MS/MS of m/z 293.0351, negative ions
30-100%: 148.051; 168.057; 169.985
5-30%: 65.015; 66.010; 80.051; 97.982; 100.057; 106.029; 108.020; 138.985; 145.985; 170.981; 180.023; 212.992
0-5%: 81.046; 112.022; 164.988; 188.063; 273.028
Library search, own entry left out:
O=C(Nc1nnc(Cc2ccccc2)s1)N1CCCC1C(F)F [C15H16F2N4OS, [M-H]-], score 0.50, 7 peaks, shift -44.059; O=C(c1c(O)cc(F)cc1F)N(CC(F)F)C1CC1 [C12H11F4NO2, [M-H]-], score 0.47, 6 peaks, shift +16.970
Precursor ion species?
[M-H]-
Formulas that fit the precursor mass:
C11H10N4O4S (+0.3 ppm), C12H16Cl2O4 (-0.6 ppm), C9H12F2N4OS2 (+1.1 ppm), C10H15ClN2O4S (-5.9 ppm); 69 CHNOPSFCl formulas within 10 ppm
State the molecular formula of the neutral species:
C9H12F2N4OS2
Annotate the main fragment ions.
145.985 C3H4N3S2-, 97.982 C2N3S-, 80.051 C5H6N-
Which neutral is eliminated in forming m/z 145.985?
C6H7F2NO
Give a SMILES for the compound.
CSc1nsc(NC(=O)N(CC(F)F)C2CC2)n1
Instrument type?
Bruker timsTOF Pro 2
Energy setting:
40 eV
Collision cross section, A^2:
162.6
